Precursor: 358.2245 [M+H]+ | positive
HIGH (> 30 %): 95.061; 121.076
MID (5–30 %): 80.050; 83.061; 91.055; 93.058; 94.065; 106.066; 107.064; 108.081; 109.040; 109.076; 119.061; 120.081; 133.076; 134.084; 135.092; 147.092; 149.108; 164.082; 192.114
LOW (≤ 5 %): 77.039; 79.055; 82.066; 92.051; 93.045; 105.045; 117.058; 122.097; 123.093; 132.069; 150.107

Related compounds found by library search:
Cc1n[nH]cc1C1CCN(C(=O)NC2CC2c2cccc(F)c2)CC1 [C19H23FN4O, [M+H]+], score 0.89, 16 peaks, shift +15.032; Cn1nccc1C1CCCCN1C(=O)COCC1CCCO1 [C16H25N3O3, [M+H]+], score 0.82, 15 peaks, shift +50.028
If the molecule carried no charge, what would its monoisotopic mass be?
357.2165
Give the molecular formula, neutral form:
C19H27N5O2
Best-matching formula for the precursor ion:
C19H28N5O2+
Product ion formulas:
149.108 C9H13N2+; 121.076 C7H9N2+; 95.061 C5H7N2+
Structure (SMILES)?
Cn1cc(C2OCCCC2C(=O)N2CCC(c3ccnn3C)CC2)cn1
Which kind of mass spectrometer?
Bruker timsTOF Pro 2
Collision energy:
60 eV
Collision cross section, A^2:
178.4
